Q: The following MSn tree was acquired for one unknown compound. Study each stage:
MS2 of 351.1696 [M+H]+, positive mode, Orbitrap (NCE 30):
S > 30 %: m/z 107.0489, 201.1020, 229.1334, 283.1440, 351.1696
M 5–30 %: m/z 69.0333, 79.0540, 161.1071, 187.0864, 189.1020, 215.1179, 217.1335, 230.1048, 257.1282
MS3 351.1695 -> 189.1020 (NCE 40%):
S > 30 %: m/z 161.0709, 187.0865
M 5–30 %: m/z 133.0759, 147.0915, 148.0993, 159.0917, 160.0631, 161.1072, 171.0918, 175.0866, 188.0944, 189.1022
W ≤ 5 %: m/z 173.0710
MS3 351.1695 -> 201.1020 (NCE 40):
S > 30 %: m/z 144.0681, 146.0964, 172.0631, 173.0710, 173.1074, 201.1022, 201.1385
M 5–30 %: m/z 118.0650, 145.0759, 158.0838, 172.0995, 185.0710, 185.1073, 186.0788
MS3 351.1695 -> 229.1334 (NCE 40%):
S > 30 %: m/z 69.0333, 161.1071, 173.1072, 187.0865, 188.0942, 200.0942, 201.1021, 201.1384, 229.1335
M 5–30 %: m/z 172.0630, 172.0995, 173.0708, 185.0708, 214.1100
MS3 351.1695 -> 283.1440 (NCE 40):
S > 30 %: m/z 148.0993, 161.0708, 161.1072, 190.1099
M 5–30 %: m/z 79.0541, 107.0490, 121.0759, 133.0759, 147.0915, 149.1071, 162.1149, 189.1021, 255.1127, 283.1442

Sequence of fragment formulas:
C21H23N2O3+ -(C10H10O2)-> C11H13N2O+
C21H23N2O3+ -(C9H10O2)-> C12H13N2O+
C21H23N2O3+ -(C7H6O2)-> C14H17N2O+
C21H23N2O3+ -(C4H4O)-> C17H19N2O2+
Question: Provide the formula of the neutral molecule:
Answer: C21H22N2O3
Question: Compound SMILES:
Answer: O=C(COc1ccccc1)Nc1ccc2c(c1)N(C(=O)C1CC1)CCC2
